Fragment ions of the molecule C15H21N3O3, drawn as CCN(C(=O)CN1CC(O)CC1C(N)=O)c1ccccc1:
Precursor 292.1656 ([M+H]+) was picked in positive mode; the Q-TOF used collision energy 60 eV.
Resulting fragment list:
   peak_mz    rel_int        ion
--------------------------------
    68.050       0.29     C4H6N+
    77.039       0.09      C6H5+
    78.034       0.05     C5H4N+
    79.055       0.12      C6H7+
    80.050       0.67     C5H6N+
    86.061       1.00    C4H8NO+
    91.055       0.12      C7H7+
    93.057       0.03     C6H7N+
   106.066       0.36     C7H8N+
   120.046       0.04    C7H6NO+
   120.081       0.03    C8H10N+
   134.097       0.17    C9H12N+
